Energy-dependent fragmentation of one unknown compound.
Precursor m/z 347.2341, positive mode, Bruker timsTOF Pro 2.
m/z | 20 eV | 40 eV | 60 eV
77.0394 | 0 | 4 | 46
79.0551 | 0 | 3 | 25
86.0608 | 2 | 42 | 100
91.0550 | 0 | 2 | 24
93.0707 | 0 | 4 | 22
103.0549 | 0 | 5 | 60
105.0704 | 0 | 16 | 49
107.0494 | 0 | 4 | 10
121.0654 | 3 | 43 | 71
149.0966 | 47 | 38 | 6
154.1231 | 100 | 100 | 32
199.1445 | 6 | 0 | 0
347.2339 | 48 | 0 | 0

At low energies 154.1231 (C9H16NO+) dominates the spectrum; 86.0608 (C4H8NO+) does so at high energies.
1. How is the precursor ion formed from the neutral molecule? [M+H]+
2. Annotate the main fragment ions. 154.1231 C9H16NO+, 149.0966 C10H13O+, 121.0654 C8H9O+, 107.0494 C7H7O+, 105.0704 C8H9+, 103.0549 C8H7+, 93.0707 C7H9+, 91.0550 C7H7+
3. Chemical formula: C20H30N2O3
4. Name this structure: 4-cyclopentyl-N-[1-(2-ethoxyphenyl)ethyl]morpholine-3-carboxamide
5. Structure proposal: CCOc1ccccc1C(C)NC(=O)C1COCCN1C1CCCC1
